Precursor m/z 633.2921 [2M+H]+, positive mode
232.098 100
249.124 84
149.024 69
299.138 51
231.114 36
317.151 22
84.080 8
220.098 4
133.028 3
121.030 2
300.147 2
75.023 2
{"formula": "C17H20N2O4", "groups": "carboxylic acid, amide, benzene ring, piperidine", "smiles": "O=C(O)c1cccc(C(=O)N2CCC(NC(=O)C3CC3)CC2)c1", "name": "3-(4-cyclopropaneamidopiperidine-1-carbonyl)benzoic acid", "instrument": "Bruker timsTOF Pro 2", "collision_energy": "60 eV", "ccs": "245.1"}
